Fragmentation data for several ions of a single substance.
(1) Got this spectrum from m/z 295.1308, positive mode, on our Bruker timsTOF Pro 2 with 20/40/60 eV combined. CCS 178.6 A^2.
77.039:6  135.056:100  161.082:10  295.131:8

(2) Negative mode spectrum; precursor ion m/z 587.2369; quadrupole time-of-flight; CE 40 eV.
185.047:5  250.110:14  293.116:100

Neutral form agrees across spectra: 294.1235 from 295.1308 as [M+H]+, 294.1221 from 587.2369 as [2M-H]-.
Q: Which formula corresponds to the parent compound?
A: C15H14N6O
Q: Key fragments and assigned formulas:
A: from the [M+H]+ precursor, 161.082 C8H9N4+; 135.056 C7H7N2O+; 77.039 C6H5+
Q: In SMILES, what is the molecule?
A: O=C(Nc1cccc(-c2nnc[nH]2)c1)c1n[nH]c2c1CCC2
